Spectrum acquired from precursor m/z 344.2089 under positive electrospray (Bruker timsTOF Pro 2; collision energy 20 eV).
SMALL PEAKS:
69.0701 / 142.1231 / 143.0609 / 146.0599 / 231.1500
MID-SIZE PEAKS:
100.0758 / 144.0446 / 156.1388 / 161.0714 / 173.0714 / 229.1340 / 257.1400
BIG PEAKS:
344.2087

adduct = [M+H]+
precursor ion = C18H26N5O2+
diagnostic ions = 100.0758 = methylene-morpholinium
formula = C18H25N5O2
groups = amide; tertiary amine; benzene ring; morpholine
smiles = CC(C)C(CNC(=O)c1ccccc1-n1ccnn1)N1CCOCC1
